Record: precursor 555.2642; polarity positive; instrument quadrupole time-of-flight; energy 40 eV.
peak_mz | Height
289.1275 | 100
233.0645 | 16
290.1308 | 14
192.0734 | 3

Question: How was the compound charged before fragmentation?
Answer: [2M+Na]+
Question: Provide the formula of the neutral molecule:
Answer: C12H18N4O3
Question: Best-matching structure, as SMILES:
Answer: CC(C)(C)n1cnc(C(=O)NCC2(C(=O)O)CC2)n1
